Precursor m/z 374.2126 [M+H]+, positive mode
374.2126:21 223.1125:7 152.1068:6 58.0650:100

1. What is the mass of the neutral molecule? 373.2042
2. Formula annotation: C25H27NO2
3. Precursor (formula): C25H28NO2+
4. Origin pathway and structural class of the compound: Shikimates and Phenylpropanoids > Flavonoids > Chalcones
5. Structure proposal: CCC(=C(c1ccc(O)cc1)c1ccc(OCCNC)cc1)c1ccccc1
6. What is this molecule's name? Endoxifen
7. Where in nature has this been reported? Homo sapiens
8. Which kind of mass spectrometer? Orbitrap ID-X
9. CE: NCE 20%
